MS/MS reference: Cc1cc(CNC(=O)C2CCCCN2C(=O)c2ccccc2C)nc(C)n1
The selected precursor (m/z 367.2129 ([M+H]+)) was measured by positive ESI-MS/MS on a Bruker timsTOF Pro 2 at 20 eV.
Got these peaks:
TALL (over 30%): 202.1232 / 230.1183 | MEDIUM (5 to 30%): 119.0495 | SHORT (up to 5%): 367.2130
Ion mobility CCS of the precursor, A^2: 186.6
